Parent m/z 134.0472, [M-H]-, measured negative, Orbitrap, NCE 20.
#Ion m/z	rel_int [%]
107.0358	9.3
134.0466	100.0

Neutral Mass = 135.0545
Formula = C5H5N5
Precursor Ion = C5H4N5-
Np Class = Alkaloids; Pseudoalkaloids
Smiles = Nc1ncnc2nc[nH]c12
Name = adenine
